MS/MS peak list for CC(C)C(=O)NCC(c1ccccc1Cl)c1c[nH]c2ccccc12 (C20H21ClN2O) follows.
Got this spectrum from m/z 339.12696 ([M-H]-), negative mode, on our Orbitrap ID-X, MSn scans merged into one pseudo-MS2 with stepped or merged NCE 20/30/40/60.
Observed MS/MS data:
Short [below 5%] at m/z 128.04991 [C9H6N-], 129.05790 [C9H7N-].
Medium [5-30%] at m/z 239.04897, 86.06033 [C4H8NO-], 226.04160, 156.06843 [C10H8N2-], 132.04438, 240.05688 [C15H11ClN-], 203.07312 [C15H9N-], 41.99797 [CNO-].
Tall [above 30% of base peak] at m/z 339.12461 [C20H20ClN2O-], 227.11776 [C14H15N2O-], 130.06562 [C9H8N-], 204.08093 [C15H10N-], 157.07629 [C10H9N2-], 254.03646.
